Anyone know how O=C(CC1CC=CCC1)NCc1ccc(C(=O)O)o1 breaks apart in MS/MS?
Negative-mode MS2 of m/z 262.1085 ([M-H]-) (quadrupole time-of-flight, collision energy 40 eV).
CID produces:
81.022	5
96.045	100
138.091	13
